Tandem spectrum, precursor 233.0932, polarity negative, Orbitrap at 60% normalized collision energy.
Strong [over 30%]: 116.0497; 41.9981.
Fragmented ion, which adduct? [M-H]-
Which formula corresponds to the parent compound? C12H14N2O3
Fragmentation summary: 41.9981 CNO-
Proposed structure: O=C(O)CN1CCC(c2ccccc2)NC1=O
